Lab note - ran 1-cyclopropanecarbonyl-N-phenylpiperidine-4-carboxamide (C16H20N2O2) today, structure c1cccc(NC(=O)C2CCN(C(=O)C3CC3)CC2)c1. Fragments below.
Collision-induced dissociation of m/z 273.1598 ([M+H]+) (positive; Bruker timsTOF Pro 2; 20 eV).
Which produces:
Dominant (> 30 %): m/z 180.1029,152.1078
Intermediate (5–30 %): m/z 273.1598,112.0766,84.0812,205.1345,187.1232
Minor (≤ 5 %): m/z 255.1491,137.0405,69.0338
